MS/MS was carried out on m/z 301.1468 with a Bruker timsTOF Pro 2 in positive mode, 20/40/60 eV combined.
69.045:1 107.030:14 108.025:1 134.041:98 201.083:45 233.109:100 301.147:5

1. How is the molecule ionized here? [M+H]+
2. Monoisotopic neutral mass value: 300.1386
3. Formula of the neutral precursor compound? C16H17FN4O
4. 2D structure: c1c[nH]c(C2CC(OC)CN2Cc2cc(C#N)ccc2F)n1
